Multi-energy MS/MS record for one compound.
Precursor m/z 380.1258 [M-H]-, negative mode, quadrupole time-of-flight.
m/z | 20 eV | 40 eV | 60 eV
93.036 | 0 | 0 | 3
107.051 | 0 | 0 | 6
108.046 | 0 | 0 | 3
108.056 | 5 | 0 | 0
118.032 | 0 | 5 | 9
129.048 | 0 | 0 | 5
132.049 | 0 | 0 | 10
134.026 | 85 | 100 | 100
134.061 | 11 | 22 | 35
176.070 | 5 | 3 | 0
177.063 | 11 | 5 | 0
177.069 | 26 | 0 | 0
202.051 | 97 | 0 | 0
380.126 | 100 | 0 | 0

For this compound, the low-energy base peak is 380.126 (C20H18N3O5-) and the high-energy base peak is 134.026 (C7H4NO2-).
fragments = 202.051 C11H8NO3-, 177.069 C9H9N2O2-, 134.026 C7H4NO2-
formula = C20H19N3O5
smiles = NC(=O)C1CN(C(=O)CCCn2c(=O)oc3ccccc32)c2ccccc2O1
